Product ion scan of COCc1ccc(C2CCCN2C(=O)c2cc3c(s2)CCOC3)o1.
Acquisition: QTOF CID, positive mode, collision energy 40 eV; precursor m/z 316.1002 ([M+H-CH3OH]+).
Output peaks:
167.0166;999 (C8H7O2S+)
137.0061;915 (C7H5OS+)
109.0113;116 (C6H5S+)
